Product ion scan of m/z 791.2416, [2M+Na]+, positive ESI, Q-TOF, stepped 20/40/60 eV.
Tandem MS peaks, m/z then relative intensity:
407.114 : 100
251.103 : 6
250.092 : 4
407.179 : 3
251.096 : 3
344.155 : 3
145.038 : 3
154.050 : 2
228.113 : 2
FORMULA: C19H20N4O3S
PRECURSOR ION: C38H40N8NaO6S2+
RDBE: 12
SMILES: O=C(c1cn2ccccc2n1)N1CCCC(S(=O)(=O)Nc2ccccc2)C1
